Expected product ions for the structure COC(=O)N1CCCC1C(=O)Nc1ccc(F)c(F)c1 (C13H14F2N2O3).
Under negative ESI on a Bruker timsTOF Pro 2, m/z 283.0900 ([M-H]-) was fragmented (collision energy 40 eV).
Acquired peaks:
223.069 / 6 "C11H9F2N2O-", 223.033 / 100 "C10H5F2N2O2-", 208.058 / 6 "C11H8F2NO-", 195.038 / 6 "C9H5F2N2O-", 180.063 / 22 "C10H8F2N-", 180.027 / 37 "C9H4F2NO-", 178.048 / 12 "C10H6F2N-", 165.040 / 6 "C9H5F2N-", 154.011 / 59 "C7H2F2NO-", 139.052 / 33, 128.032 / 26 "C6H4F2N-", 113.021 / 5 "C6H3F2-"
